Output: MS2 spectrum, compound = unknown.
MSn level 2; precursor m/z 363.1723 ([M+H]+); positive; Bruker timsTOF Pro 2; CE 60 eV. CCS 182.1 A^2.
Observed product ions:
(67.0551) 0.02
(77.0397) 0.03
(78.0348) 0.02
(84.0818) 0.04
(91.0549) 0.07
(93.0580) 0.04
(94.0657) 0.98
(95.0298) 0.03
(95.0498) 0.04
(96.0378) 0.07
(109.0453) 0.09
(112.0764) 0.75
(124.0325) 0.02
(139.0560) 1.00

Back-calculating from [M+H]+, 363.1723 - 1.0073 yields a neutral mass of 362.1650 Da.
10 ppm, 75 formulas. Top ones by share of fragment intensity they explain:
C16H24F2N2O5 -0.8 ppm, 100%
C19H23FN2O4 +2.3 ppm, 100%
C17H20F2N6O -4.5 ppm, 100%
Fragment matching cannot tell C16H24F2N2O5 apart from C19H23FN2O4; the correct formula is C19H23FN2O4 (+2.3 ppm, RDBE 9).
My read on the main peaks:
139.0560 C8H8FO+, loss of C11H16N2O3
112.0764 C6H10NO+, loss of C13H14FNO3
109.0453 C7H6F+, loss of C12H18N2O4; fluorobenzyl
96.0378 C6H5F+, loss of C13H19N2O4
95.0298 C6H4F+, loss of C13H20N2O4
84.0818 C5H10N+, loss of C14H14FNO4
Hence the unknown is COc1ccc(CC(=O)N2C(C(=O)NC3CC3)CC3OCCC32)c(F)c1, corresponding to C19H23FN2O4.
